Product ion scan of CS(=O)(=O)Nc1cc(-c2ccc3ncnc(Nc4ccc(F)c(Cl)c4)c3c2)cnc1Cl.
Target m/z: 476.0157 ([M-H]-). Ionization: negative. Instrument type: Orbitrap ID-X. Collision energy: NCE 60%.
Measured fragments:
Medium [5 to 30%] at m/z 298.064 305.069 324.068 334.041 342.053 362.060 369.010 397.028.
Strong [over 30%] at m/z 82.996 321.033 333.033 360.044.
